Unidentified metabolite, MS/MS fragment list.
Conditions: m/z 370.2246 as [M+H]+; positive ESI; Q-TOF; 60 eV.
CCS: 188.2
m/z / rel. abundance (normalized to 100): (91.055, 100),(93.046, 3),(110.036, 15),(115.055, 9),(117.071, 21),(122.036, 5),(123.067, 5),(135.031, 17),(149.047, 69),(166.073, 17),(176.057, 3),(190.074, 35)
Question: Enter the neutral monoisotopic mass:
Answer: 369.2165
Question: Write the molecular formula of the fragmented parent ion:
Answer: C20H28N5O2+
Question: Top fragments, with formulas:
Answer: 190.074 C8H8N5O+; 149.047 C6H5N4O+; 135.031 C5H3N4O+; 117.071 C9H9+; 91.055 C7H7+
Question: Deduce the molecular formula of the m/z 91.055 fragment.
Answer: C7H7+
Question: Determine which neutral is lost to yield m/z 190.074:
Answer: C12H20O
Question: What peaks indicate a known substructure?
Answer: 91.055 = benzyl/tropylium
Question: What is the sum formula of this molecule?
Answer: C20H27N5O2
Question: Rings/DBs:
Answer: 10
Question: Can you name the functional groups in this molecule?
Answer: methoxy; aniline nitrogen; benzene ring; pyrazole; pyrimidine
Question: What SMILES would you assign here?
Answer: COCC(Cc1ccccc1)N(C)c1nc2c(cnn2C(C)(C)C)c(=O)[nH]1
